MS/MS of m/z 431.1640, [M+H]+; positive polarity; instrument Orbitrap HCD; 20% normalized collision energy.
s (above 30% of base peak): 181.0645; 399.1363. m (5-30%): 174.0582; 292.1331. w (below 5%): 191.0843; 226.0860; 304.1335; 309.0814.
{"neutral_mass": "430.1562", "precursor_ion": "C22H27N2O5S+", "neutral_losses": "CH4O (methanol) to 399.1363", "formula": "C22H26N2O5S", "groups": "amide; methoxy; sulfonamide; benzene ring; piperidine", "smiles": "COC1(CNC(=O)C2c3ccccc3Oc3ccccc32)CCN(S(C)(=O)=O)CC1"}
